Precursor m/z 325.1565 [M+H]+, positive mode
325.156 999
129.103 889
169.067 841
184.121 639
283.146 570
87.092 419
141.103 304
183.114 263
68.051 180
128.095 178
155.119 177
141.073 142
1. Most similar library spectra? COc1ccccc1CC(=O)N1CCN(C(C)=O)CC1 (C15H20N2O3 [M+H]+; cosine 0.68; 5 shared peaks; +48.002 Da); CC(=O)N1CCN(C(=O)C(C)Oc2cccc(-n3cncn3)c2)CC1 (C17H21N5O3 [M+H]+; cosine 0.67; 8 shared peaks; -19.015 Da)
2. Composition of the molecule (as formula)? C16H21FN2O4
3. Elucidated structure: COc1ccc(OC(C)C(=O)N2CCN(C(C)=O)CC2)cc1F
4. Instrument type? Bruker timsTOF Pro 2
5. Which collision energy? 20/40/60 eV combined
6. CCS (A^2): 176.0
